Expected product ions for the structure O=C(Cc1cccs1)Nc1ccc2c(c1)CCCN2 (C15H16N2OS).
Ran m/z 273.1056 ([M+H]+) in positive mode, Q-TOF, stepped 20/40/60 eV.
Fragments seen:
97.0108 486 C5H5S+
99.0265 322 C5H7S+
121.0767 373 C7H9N2+
147.0558 256 C8H7N2O+
147.0924 720 C9H11N2+
175.0872 232 C10H11N2O+
273.1063 999 C15H17N2OS+
Collision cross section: 165.1
